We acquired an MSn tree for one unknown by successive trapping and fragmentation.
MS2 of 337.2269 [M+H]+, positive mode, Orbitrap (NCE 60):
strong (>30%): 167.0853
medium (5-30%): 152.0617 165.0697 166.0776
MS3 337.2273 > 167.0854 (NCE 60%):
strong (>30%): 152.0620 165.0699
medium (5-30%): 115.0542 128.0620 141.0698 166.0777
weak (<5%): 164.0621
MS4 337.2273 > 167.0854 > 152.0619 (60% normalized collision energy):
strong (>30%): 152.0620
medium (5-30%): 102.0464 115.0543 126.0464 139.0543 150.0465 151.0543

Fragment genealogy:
C22H29N2O+ -(C9H18N2O)-> C13H11+ -(CH3)-> C12H8+
{"formula": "C22H28N2O", "smiles": "CC(C)(C)NC(=O)C1CCN(C(c2ccccc2)c2ccccc2)C1", "name": "N-tert-butyl-1-(diphenylmethyl)pyrrolidine-3-carboxamide"}
